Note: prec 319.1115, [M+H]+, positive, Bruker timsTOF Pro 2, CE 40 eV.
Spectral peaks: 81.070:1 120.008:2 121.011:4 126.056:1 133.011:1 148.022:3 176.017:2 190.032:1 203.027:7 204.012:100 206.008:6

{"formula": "C16H18N2O3S", "name": "N-[(oxan-3-yl)methyl]-2-oxo-6-(thiophen-2-yl)-1,2-dihydropyridine-3-carboxamide", "smiles": "O=C(NCC1CCCOC1)c1ccc(-c2cccs2)[nH]c1=O"}
